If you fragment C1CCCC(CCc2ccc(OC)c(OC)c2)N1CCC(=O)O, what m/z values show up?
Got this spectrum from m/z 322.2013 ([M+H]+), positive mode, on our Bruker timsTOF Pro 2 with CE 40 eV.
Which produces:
	151.076 = 100 = C9H11O2+
	98.097 = 23 = C6H12N+
	177.091 = 9 = C11H13O2+
	262.181 = 7 = C16H24NO2+
	191.107 = 6 = C12H15O2+
	231.139 = 6 = C15H19O2+
	107.050 = 4 = C7H7O+
	165.091 = 4 = C10H13O2+
